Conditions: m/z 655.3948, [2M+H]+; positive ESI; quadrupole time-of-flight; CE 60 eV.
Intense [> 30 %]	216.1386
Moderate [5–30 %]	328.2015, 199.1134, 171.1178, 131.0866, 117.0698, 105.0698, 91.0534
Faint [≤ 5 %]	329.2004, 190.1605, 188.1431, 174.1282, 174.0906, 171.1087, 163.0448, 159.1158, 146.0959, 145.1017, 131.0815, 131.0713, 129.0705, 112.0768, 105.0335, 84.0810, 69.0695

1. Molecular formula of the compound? C19H25N3O2
2. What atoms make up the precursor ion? C38H51N6O4+
3. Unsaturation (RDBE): 9
4. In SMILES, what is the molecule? C1CN(C(=O)Nc2c(C)noc2C)CCCC1(C)c1ccccc1
5. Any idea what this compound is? N-(3,5-dimethyl-1,2-oxazol-4-yl)-4-methyl-4-phenylazepane-1-carboxamide
